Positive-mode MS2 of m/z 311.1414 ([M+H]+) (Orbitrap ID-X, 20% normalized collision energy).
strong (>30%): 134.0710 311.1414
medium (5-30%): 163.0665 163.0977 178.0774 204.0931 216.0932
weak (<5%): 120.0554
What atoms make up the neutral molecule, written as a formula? C16H15FN6
Canonical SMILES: n1ccnc(N2CC(N(C)c3ncnc4ccc(F)cc34)C2)c1
